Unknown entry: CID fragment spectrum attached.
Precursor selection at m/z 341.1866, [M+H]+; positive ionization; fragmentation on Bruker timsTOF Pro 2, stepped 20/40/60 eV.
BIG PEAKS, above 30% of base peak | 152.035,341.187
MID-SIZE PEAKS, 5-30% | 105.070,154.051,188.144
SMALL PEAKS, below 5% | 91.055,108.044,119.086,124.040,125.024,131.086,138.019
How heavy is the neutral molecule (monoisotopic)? 340.1787. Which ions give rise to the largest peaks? 188.144 C13H18N+; 152.035 C7H6NO3+; 105.070 C8H9+. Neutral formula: C20H24N2O3. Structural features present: amide, methoxy, benzene ring, pyridine. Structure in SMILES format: COc1cc(=O)[nH]cc1C(=O)N1CCCCCC1c1cccc(C)c1. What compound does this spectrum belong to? 4-methoxy-5-[2-(3-methylphenyl)azepane-1-carbonyl]-1,2-dihydropyridin-2-one.
